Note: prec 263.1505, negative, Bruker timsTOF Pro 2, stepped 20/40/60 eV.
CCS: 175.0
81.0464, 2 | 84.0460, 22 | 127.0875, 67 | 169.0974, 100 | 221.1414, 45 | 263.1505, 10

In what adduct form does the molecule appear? [M-H]-. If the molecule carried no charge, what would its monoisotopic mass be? 264.1586. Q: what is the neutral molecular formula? C13H20N4O2. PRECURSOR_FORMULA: C13H19N4O2-. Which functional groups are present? amide; pyrrolidine; pyrazole. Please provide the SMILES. C1N(C(C)=O)CCC1(C)C(=O)NCc1c[nH]nc1C. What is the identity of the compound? 1-acetyl-3-methyl-N-[(3-methyl-1H-pyrazol-4-yl)methyl]pyrrolidine-3-carboxamide.
